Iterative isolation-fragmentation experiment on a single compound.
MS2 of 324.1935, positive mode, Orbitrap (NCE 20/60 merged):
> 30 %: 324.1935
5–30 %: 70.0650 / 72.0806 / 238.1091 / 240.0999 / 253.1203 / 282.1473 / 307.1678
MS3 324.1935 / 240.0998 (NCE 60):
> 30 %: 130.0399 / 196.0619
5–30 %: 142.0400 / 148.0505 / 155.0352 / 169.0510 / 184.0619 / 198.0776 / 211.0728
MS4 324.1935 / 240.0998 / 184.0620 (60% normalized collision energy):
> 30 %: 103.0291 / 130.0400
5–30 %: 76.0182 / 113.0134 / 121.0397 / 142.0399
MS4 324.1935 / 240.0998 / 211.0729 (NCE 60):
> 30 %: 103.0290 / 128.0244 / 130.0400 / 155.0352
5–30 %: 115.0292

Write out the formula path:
C17H22N7+, minus C6H12 gives C11H10N7+, minus C2H4N2 gives C9H6N5+
C17H22N7+, minus C6H12 gives C11H10N7+, minus CH3N gives C10H7N6+
ADDUCT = [M+H]+
FORMULA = C17H21N7
CLASS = Organoheterocyclic compounds > Diazanaphthalenes > Naphthyridines
SMILES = N#Cc1c(N2CCCC2)nc(N)c2c(N)nc(N3CCCC3)cc12
